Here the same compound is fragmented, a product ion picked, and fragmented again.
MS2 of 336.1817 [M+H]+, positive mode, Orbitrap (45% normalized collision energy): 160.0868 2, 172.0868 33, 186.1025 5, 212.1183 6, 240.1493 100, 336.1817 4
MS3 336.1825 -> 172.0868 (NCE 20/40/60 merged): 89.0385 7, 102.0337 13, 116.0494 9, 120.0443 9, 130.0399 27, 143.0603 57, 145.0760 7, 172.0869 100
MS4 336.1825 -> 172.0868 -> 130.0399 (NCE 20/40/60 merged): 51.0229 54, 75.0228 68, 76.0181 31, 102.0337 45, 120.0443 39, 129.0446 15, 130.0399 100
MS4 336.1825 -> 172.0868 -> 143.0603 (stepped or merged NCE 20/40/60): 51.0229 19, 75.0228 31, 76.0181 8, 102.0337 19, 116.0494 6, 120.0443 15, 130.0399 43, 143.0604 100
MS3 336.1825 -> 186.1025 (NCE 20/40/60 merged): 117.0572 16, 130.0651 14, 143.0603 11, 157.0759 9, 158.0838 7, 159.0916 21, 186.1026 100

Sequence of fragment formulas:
C19H22N5O+ -(C9H12N2O)-> C10H10N3+ -(C3H6)-> C7H4N3+
C19H22N5O+ -(C9H12N2O)-> C10H10N3+ -(CH3N)-> C9H7N2+
C19H22N5O+ -(C8H10N2O)-> C11H12N3+
FORMULA: C19H21N5O
SMILES: Cc1nnc(N2CCC(COc3cnccn3)CC2)c2ccccc12
